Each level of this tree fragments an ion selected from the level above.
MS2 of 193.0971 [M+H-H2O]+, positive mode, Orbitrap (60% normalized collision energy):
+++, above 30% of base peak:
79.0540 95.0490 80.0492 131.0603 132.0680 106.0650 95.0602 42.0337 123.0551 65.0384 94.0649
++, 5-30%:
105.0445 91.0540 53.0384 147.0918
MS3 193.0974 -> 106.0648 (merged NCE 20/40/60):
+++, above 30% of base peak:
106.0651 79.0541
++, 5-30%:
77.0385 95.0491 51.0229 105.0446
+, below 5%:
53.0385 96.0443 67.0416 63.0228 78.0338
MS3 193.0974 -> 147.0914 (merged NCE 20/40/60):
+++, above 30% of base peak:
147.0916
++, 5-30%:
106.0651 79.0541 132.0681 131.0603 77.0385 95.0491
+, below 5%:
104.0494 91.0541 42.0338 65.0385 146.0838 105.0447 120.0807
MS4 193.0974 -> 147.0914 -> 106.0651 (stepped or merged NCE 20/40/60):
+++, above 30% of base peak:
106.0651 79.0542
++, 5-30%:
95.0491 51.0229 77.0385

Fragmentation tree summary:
C10H13N2O2+ -(C3H5NO2)-> C7H8N+
C10H13N2O2+ -(CH2O2)-> C9H11N2+ -(C2H3N)-> C7H8N+
Formula	C10H14N2O3
Smiles	Cn1cc(C(=O)O)c(C2CCOCC2)n1
